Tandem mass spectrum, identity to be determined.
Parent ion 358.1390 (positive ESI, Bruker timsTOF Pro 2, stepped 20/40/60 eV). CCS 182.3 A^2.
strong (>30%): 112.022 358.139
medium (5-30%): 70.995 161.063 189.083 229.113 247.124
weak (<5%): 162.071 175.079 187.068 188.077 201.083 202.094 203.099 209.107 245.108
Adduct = [M+H]+
Formula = C19H20FN3OS
Groups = benzene ring; pyridine; pyrrolidine; thiazole; aryl fluoride
Smiles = Cc1cc(N2CCC(OCc3csc(C)n3)C2)c2cc(F)ccc2n1
Name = 6-fluoro-2-methyl-4-{3-[(2-methyl-1,3-thiazol-4-yl)methoxy]pyrrolidin-1-yl}quinoline
